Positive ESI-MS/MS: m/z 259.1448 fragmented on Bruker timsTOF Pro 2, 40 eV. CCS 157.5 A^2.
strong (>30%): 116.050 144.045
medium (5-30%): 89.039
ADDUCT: [M+H]+
FORMULA: C15H18N2O2
SMILES: CC1OCCN(C(=O)c2cccc3[nH]ccc23)C1C
NAME: 4-(2,3-dimethylmorpholine-4-carbonyl)-1H-indole
